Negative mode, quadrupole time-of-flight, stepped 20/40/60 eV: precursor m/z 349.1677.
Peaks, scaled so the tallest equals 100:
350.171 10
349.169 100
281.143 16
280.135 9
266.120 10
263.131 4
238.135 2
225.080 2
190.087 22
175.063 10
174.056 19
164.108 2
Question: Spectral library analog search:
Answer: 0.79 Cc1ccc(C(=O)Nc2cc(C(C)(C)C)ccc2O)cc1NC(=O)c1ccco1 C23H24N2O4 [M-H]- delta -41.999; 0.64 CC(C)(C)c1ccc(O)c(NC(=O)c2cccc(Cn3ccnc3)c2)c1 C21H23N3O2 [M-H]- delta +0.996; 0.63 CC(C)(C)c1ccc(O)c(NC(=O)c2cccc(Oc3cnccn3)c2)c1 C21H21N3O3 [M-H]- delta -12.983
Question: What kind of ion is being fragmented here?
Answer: [M-H]-
Question: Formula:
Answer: C20H22N4O2
Question: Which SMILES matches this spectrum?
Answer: CC(C)(C)c1ccc(O)c(NC(=O)c2cccc(Cn3ccnn3)c2)c1
